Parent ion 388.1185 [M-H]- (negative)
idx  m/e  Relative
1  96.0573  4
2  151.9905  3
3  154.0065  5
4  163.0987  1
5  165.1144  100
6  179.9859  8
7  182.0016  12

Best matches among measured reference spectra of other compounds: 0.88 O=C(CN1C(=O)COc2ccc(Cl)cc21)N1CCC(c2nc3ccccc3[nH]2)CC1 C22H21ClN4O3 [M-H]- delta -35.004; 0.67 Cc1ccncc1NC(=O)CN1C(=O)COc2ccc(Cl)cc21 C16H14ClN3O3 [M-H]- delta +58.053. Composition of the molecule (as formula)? C18H20ClN5O3. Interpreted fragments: 182.0016 C8H5ClNO2-, 179.9859 C8H3ClNO2-, 165.1144 C8H13N4-. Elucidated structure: Cc1nc(C2CCCN(C(=O)CN3C(=O)COc4ccc(Cl)cc43)C2)n[nH]1. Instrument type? Bruker timsTOF Pro 2. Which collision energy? 40 eV. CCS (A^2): 186.7.
